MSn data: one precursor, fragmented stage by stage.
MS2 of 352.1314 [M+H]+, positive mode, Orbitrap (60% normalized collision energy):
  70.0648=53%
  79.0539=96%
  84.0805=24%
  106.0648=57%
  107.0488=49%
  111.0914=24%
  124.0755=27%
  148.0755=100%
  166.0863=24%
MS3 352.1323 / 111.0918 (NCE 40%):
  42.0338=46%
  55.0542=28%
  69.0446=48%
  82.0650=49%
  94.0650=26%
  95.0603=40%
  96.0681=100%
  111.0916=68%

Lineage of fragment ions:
C16H22N3O4S+, minus C10H11NO4S gives C6H11N2+
Formula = C16H21N3O4S
Smiles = CC(=O)Nc1cc(S(=O)(=O)N2CCN(C3CC3)C(=O)C2)ccc1C
